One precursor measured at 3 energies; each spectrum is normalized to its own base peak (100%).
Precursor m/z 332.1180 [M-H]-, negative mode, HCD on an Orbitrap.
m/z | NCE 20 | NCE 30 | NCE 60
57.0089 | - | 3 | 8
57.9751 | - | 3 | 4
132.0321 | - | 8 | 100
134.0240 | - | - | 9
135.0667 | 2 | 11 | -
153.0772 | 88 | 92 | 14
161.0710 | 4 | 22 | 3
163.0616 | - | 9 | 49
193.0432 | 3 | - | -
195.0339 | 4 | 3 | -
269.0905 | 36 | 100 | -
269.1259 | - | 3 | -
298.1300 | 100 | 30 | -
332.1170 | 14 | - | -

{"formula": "C15H19N5O2S", "smiles": "CCOc1ccc(NC(=S)NNC(=O)c2cc(C)n(C)n2)cc1", "name": "2-[(1,5-dimethyl-1H-pyrazol-3-yl)carbonyl]-N-(4-ethoxyphenyl)hydrazinecarbothioamide"}
